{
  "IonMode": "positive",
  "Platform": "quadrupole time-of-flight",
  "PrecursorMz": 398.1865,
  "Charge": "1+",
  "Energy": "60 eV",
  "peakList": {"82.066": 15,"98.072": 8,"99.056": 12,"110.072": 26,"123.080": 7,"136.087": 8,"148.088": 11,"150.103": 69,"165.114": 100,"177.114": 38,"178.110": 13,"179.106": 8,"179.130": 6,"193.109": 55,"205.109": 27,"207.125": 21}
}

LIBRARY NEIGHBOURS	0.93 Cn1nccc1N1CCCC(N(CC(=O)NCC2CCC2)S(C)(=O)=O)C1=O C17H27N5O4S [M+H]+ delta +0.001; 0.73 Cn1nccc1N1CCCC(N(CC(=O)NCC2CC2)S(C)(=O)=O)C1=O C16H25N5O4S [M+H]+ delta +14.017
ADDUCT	[M+H]+
NEUTRAL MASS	397.1784
FORMULA	C17H27N5O4S
FRAGMENTS	207.125 C10H15N4O+, 205.109 C10H13N4O+, 193.109 C9H13N4O+, 177.114 C9H13N4+, 165.114 C8H13N4+, 150.103 C8H12N3+, 110.072 C5H8N3+, 82.066 C5H8N+
SMILES	Cn1nccc1N1CCCC(N(CC(=O)NC2CCCC2)S(C)(=O)=O)C1=O
